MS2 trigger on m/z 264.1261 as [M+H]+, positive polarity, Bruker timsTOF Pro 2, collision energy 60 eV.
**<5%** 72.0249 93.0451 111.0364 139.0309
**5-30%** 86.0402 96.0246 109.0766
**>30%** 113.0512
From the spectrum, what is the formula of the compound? C12H14FN5O
SMILES: Cc1c(CNC(=O)Nc2ccncc2F)cnn1C
